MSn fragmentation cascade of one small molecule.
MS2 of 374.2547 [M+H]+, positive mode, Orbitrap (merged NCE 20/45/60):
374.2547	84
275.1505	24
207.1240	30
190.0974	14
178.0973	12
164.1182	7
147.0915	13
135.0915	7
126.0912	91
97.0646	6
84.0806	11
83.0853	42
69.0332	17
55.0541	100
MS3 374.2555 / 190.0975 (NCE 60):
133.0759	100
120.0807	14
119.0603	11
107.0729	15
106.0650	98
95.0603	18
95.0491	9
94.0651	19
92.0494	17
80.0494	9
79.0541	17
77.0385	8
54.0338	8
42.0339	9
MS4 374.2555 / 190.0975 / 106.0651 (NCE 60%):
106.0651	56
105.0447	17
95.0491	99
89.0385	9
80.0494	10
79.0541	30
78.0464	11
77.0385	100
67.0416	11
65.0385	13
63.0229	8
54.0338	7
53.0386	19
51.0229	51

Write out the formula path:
C20H32N5O2+, minus C10H20N2O gives C10H12N3O+, minus C3H4N2O gives C7H8N+
{"formula": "C20H31N5O2", "smiles": "CC1CCN(C(=O)N2CC(CNC(=O)C3CC3)C(c3cncn3C)C2)CC1"}
